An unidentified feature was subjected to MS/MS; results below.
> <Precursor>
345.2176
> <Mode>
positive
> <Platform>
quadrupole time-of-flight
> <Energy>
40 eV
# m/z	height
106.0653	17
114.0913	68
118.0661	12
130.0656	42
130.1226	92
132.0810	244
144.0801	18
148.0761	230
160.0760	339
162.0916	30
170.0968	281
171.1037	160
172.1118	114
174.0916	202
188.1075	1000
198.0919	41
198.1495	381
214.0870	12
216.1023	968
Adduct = [M+H]+
Neutral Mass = 344.2100
Precursor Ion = C20H29N2O3+
Fragments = 216.1023 C13H14NO2+, 198.1495 C11H20NO2+, 188.1075 C12H14NO+, 174.0916 C11H12NO+, 170.0968 C12H12N+, 160.0760 C10H10NO+, 148.0761 C9H10NO+, 132.0810 C9H10N+
Formula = C20H28N2O3
Rdbe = 8
Groups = amide, lactam, benzene ring
Smiles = CCN(CC1CCOC1)C(=O)CCCN1C(=O)CCc2ccccc21
